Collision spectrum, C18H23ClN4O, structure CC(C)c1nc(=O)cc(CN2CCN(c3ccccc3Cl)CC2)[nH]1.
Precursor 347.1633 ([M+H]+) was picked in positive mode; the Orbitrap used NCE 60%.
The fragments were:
> 30 %: [70.0650 [C4H8N+]; 119.0728 [C8H9N+]; 154.0417 [C8H9ClN+]; 166.0417 [C9H9ClN+]; 194.0604; 194.1287 [C10H16N3O+]]
5–30 %: [118.0650 [C8H8N+]; 138.0104 [C7H5ClN+]; 139.0865 [C7H11N2O+]; 151.0865 [C8H11N2O+]; 152.0942; 209.0841 [C11H14ClN2+]]
